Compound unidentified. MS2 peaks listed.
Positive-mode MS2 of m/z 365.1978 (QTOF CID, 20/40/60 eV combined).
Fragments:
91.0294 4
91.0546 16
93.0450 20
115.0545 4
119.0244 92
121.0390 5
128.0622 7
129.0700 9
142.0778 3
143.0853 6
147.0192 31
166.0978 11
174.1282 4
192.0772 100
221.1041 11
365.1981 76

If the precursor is [M+H]+, then M = 365.1978 - 1.0073 = 364.1905 Da.
We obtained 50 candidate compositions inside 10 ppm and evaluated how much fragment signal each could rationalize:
C13H26ClFN8O +0.9 ppm, 62%
C18H25FN4O3 -1.5 ppm, 98%
C21H24N4O2 +1.6 ppm, 98%
C19H29N2O3P -2.9 ppm, 61%
C18H28N4O2S -7.6 ppm, 98%
Tie-break: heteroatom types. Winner C21H24N4O2 (+1.6 ppm, RDBE 12); runner-up C18H25FN4O3 needs more element kinds.
Assign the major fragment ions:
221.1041 C10H13N4O2+, loss of C11H12
192.0772 C9H10N3O2+, loss of C12H15N
166.0978 C8H12N3O+, loss of C13H13NO
147.0192 C7H3N2O2+, loss of C14H22N2
129.0700 C10H9+, loss of C11H16N4O2
128.0622 C10H8+, loss of C11H17N4O2
119.0244 C6H3N2O+, loss of C15H22N2O
93.0450 C5H5N2+, loss of C16H20N2O2
91.0546 C7H7+, loss of C14H18N4O2; benzyl/tropylium
Interpreted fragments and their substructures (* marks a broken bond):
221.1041 *CN(*)C(=O)Nc1ccnc(C(=O)N(C)C)c1
192.0772 *C(=O)Nc1ccnc(C(=O)N(C)C)c1
166.0978 *Nc1ccnc(C(=O)N(C)C)c1
147.0192 *C(=O)Nc1ccnc(C(*)=O)c1
In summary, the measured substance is CN(C)C(=O)c1cc(NC(=O)N2CC3(CCC3)C2c2ccccc2)ccn1, of composition C21H24N4O2.
